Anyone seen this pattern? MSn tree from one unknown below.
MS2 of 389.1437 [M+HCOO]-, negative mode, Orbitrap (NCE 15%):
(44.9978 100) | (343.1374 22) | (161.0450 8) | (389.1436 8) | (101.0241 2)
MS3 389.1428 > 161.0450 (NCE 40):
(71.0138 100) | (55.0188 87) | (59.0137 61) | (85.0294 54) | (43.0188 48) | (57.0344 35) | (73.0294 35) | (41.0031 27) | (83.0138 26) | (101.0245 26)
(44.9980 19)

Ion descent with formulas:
C17H25O10- -(C11H16O5)-> C6H9O5-
Question: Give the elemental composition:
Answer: C16H24O8
Question: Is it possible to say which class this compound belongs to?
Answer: Carbohydrates and carbohydrate conjugates
Question: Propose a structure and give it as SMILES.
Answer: COc1ccc(C(OC2OC(CO)C(O)C(O)C2O)C(C)O)cc1
